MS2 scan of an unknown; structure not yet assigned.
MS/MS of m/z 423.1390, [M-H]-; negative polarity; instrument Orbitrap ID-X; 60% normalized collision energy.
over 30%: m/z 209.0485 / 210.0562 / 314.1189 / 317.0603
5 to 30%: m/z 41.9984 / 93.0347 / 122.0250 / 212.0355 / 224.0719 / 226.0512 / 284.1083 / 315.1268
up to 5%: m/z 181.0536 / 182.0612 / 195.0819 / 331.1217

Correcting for [M-H]-, the parent compound comes out at 423.1390 + 1.0073 = 424.1463 Da.
With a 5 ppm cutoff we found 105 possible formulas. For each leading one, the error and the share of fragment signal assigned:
C22H22FN4O2P -0.4 ppm, 93%
C21H18F2N6O2 +0.8 ppm, 93%
C12H21FN8O8 -0.9 ppm, 94%
C23H24N2O4S +1.4 ppm, 100%
C18H19F3N6O3 -1.9 ppm, 100%
NOTE: C23H24N2O4S and C18H19F3N6O3 tie on coverage -> reporting C23H24N2O4S (+1.4 ppm, RDBE 13)
What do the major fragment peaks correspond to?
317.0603 C15H13N2O4S-, loss of C8H10
315.1268 C21H17NO2-, loss of C2H6NO2S
314.1189 C21H16NO2-, loss of C2H7NO2S
224.0719 C14H10NO2-, loss of C9H13NO2S
210.0562 C13H8NO2-, loss of C10H15NO2S
209.0485 C13H7NO2-, loss of C10H16NO2S
182.0612 C12H8NO-, loss of C11H15NO3S
93.0347 C6H5O-, loss of C17H18N2O3S
41.9984 CNO-, loss of C22H23NO3S; cyanate
Candidate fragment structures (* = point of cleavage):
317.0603 *Oc1ccc(C(=O)Nc2ccc(S(=O)(=O)N(C)C)cc2)cc1
315.1268 *c1ccc(NC(=O)c2ccc(OCCc3ccccc3)cc2)cc1
314.1189 *c1ccc(NC(=O)c2ccc(OCCc3ccccc3)cc2)cc1
224.0719 *COc1ccc(C(=O)Nc2ccc(*)cc2)cc1
Everything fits CN(C)S(=O)(=O)c1ccc(NC(=O)c2ccc(OCCc3ccccc3)cc2)cc1, a C23H24N2O4S molecule.
